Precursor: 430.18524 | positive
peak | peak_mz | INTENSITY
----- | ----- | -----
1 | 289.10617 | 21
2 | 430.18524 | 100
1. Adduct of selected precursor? [M+Na]+
2. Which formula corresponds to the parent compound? C22H25N5O3
3. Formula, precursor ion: C22H25N5NaO3+
4. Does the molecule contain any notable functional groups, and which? amide; benzene ring; pyrazole; pyrimidine
5. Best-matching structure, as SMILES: Cc1cc(C)n(-c2nc(-c3ccccc3)cc(=O)n2CC(=O)NCC2CCCO2)n1
6. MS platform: Orbitrap ID-X
7. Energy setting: NCE 45%
